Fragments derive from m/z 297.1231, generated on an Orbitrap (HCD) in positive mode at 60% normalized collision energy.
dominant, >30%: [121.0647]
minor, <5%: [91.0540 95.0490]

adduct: [M+H]+
candidate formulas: C17H16N2O3 (-0.9 ppm), C13H20F3O2P (+1.8 ppm), C10H16N8OS (-3.2 ppm), C12H19F3N2OS (-4.0 ppm), C10H13FN8O2 (+4.3 ppm); 18 CHNOPSFCl formulas within 5 ppm
formula: C17H16N2O3
diagnostic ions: 121.0647 = methoxybenzyl, 91.0540 = benzyl/tropylium
smiles: COc1ccc(Cn2ccc3ccc(C(=O)NO)cc32)cc1
